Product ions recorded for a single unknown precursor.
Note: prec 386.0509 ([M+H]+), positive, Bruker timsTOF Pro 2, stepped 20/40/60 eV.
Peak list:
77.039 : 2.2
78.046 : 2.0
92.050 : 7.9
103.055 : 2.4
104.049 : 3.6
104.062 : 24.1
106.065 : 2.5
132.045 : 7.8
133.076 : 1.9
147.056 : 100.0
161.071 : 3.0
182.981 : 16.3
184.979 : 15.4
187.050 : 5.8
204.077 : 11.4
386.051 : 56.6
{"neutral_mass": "385.0426", "precursor_ion": "C18H17BrN3O2+", "fragments": "204.077 C10H10N3O2+; 187.050 C10H7N2O2+; 182.981 C8H8Br+; 147.056 C8H7N2O+; 104.062 C8H8+", "diagnostic_ions": "77.039 = phenyl", "formula": "C18H16BrN3O2", "rdbe": "12", "groups": "amide; benzene ring; aryl bromide", "smiles": "CC(NC(=O)Cn1ncc(=O)c2ccccc21)c1ccc(Br)cc1"}
